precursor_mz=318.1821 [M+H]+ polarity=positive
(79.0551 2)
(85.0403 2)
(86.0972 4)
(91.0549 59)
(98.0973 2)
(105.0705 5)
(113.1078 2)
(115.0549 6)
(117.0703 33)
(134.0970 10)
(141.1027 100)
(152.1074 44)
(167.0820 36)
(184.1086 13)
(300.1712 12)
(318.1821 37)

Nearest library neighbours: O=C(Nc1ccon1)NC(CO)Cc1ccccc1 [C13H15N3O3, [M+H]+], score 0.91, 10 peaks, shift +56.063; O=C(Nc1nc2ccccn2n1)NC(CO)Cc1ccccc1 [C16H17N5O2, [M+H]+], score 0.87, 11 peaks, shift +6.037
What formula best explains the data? C17H23N3O3
Elemental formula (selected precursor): C17H24N3O3+
Can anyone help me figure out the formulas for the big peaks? 167.0820 C8H11N2O2+; 152.1074 C9H14NO+; 141.1027 C7H13N2O+; 117.0703 C9H9+; 91.0549 C7H7+
Which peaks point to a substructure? 91.0549 = benzyl/tropylium
Deduced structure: CC(C)(C)c1cc(NC(=O)NC(CO)Cc2ccccc2)no1
What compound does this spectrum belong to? 3-(5-tert-butyl-1,2-oxazol-3-yl)-1-(1-hydroxy-3-phenylpropan-2-yl)urea
MS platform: Bruker timsTOF Pro 2
CE: stepped 20/40/60 eV
Collision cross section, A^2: 180.5
